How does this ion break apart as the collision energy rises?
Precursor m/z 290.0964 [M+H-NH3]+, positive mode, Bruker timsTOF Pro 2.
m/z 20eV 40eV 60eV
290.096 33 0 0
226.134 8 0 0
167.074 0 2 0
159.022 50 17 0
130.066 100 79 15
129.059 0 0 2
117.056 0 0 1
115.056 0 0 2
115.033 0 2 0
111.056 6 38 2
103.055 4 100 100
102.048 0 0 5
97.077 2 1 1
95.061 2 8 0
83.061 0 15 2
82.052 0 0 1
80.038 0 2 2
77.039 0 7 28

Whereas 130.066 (C9H8N+) is the most intense fragment under gentle conditions, 103.055 (C8H7+) prevails under harsh ones.
Which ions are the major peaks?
159.022 C5H7N2O2S+, 130.066 C9H8N+, 103.055 C8H7+, 83.061 C4H7N2+, 77.039 C6H5+
Molecular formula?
C14H18N4O2S
Deduced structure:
Cc1cnn(C)c1S(=O)(=O)NC1Cc2ccccc2C1N
